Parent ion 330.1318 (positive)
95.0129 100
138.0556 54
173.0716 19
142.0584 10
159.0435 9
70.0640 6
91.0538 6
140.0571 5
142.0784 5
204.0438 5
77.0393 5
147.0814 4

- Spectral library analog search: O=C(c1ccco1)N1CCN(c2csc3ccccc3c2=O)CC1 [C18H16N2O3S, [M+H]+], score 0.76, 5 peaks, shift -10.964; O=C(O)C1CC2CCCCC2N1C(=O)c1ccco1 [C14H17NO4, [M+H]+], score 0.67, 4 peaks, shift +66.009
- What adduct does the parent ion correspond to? [M+Na]+
- Top-ranked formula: C16H21NO5
- Parent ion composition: C16H21NNaO5+
- Major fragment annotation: 159.0435 C10H7O2+, 138.0556 C7H8NO2+, 95.0129 C5H3O2+, 91.0538 C7H7+, 70.0640 C4H8N+
- What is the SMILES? COC(=O)C(C)(COc1ccccc1)NC(=O)C1CCOC1
- MS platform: Bruker timsTOF Pro 2
- Which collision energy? 60 eV
- Collision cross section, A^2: 175.1
